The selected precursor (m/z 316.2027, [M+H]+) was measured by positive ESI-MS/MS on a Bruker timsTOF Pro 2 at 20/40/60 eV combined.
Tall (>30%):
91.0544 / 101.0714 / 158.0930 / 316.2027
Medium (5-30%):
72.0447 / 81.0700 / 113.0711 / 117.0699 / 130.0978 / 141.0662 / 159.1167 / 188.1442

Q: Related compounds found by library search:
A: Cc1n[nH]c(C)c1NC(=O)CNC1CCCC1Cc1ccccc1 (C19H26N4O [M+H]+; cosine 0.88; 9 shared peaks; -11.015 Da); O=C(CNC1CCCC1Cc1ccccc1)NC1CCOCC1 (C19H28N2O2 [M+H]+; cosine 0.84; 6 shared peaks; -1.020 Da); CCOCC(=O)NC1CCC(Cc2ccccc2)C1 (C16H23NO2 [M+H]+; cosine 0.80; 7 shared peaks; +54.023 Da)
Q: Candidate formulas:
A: C11H25N9S (+0.2 ppm), C10H27ClFN7O (+1.5 ppm), C18H25N3O2 (+2.4 ppm), C8H26FN9OS (-3.4 ppm), C8H23F2N9O2 (+3.6 ppm); 18 CHNOPSFCl formulas within 10 ppm
Q: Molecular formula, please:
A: C18H25N3O2
Q: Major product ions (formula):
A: 188.1442 C13H18N+; 158.0930 C6H12N3O2+; 141.0662 C6H9N2O2+; 130.0978 C5H12N3O+; 117.0699 C9H9+; 101.0714 C4H9N2O+; 91.0544 C7H7+; 81.0700 C6H9+
Q: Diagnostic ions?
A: 91.0544 = benzyl/tropylium
Q: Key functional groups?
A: amide, lactam, secondary amine, benzene ring, piperazine
Q: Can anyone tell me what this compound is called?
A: 4-{2-[(2-benzylcyclopentyl)amino]acetyl}piperazin-2-one
Q: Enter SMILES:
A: C1CCC(Cc2ccccc2)C1NCC(=O)N1CCNC(=O)C1
